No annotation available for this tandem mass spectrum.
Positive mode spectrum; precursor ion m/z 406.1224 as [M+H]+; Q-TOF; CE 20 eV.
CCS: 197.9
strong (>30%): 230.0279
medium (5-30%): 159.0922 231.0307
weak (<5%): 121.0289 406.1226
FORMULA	C22H19N3O3S
SMILES	O=C(Nc1ccccc1N1CCCC1=O)c1ccc(NC(=O)c2cccs2)cc1
NAME	N-(4-{[2-(2-oxopyrrolidin-1-yl)phenyl]carbamoyl}phenyl)thiophene-2-carboxamide
